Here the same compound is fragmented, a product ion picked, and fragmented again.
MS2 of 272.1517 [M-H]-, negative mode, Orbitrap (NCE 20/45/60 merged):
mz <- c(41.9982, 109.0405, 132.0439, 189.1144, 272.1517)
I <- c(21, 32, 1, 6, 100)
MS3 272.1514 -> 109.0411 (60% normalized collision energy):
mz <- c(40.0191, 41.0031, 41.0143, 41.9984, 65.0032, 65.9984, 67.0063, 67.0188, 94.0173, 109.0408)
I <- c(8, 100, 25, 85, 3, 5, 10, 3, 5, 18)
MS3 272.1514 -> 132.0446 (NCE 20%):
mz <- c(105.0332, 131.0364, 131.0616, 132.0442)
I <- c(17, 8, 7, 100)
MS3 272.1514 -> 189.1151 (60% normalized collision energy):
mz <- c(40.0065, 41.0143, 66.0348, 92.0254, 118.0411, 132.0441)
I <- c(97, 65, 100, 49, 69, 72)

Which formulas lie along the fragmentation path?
C14H18N5O- -(C9H13N3)-> C5H5N2O-
1. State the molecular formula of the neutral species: C14H19N5O
2. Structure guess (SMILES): Cc1cc(=O)[nH]c(CNc2cc(CC(C)C)ncn2)n1
